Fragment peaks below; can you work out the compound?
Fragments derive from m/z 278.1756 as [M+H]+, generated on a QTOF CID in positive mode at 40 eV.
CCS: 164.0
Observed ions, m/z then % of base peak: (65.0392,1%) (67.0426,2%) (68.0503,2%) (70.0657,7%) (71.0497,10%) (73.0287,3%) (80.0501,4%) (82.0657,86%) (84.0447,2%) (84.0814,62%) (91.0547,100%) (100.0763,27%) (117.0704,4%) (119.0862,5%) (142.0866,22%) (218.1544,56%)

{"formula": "C16H23NO3", "smiles": "O=C(O)CCN1CCC(OCCCc2ccccc2)C1"}
